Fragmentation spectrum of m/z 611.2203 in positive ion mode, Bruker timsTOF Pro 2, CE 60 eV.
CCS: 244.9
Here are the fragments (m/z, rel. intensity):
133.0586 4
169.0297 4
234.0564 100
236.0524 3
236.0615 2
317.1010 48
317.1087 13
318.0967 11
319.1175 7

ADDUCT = [2M+Na]+
FORMULA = C13H18N4O2S
SMILES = CCc1ccc(S(=O)(=O)NC(C)c2nncn2C)cc1
